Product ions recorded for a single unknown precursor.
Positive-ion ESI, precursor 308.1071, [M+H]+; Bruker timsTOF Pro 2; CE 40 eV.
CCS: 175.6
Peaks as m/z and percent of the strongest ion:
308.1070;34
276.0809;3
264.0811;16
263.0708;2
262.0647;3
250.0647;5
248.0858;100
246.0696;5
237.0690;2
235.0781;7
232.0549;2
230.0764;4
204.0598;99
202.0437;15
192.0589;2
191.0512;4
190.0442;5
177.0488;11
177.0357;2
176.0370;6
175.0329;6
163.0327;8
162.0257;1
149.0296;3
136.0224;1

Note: [M+H]+ assumed; M = 308.1071 - 1.0073 = 307.0998 Da.
10 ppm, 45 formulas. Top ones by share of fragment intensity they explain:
C14H17N3O3S +2.5 ppm, 100%
C12H22NO4PS -2.9 ppm, 97%
C12H19FNO5P +4.4 ppm, 97%
C8H18N7O2PS +5.8 ppm, 98%
C11H15F2N3O5 +6.0 ppm, 100%
Coverage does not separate C14H17N3O3S from C11H15F2N3O5; the formula is C14H17N3O3S (+2.5 ppm, RDBE 8).
Reading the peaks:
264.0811 C12H14N3O2S+, loss of C2H4O
248.0858 C12H14N3OS+, loss of C2H4O2
204.0598 C10H10N3S+, loss of C4H8O3
202.0437 C10H8N3S+, loss of C4H10O3
177.0488 C9H9N2S+, loss of C5H9NO3
Portions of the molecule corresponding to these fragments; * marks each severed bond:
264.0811 *C(=O)Nc1ccc2nc(N3CCOCC3)sc2c1
Spectrum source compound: COCC(=O)Nc1ccc2nc(N3CCOCC3)sc2c1, C14H17N3O3S.
Be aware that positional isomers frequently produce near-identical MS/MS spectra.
